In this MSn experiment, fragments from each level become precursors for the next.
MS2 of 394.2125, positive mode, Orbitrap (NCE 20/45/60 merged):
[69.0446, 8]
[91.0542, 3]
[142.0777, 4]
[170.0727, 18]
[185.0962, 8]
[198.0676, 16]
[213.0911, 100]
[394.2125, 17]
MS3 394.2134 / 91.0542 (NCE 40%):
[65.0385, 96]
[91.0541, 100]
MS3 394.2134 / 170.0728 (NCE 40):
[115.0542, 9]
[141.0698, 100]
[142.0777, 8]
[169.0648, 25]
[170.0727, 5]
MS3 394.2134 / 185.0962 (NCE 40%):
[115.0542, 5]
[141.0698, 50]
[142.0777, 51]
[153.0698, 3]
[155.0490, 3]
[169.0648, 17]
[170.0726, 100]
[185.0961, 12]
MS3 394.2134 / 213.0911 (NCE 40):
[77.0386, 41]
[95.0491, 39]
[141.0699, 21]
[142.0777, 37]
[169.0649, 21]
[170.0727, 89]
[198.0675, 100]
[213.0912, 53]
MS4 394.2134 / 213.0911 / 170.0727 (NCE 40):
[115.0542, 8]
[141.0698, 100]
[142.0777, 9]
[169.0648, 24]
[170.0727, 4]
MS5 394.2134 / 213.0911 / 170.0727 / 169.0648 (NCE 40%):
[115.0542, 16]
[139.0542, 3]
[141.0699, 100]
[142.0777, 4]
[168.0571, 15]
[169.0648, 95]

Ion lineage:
C23H28N3O3+, minus C16H21N3O3 gives C7H7+
C23H28N3O3+, minus C11H18N3O2 gives C12H10O+
C23H28N3O3+, minus C10H15N3O2 gives C13H13O+
C23H28N3O3+, minus C9H15N3O gives C14H13O2+, minus C2H3O gives C12H10O+, minus H gives C12H9O+
ADDUCT	[M+H]+
FORMULA	C23H27N3O3
SMILES	COc1ccccc1Oc1ccc(CNC2CC(Cn3ccnc3)CC2O)cc1
